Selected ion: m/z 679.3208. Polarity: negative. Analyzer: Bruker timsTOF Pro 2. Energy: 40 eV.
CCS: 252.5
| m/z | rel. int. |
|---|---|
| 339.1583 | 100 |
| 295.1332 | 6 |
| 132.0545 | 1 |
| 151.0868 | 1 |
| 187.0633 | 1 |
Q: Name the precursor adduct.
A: [2M-H]-
Q: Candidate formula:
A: C17H20N6O2
Q: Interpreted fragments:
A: 339.1583 C17H19N6O2-
Q: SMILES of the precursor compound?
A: Cc1ccc2nnc(CNC(=O)c3n[nH]c4c3CC(C)OC4C)n2c1
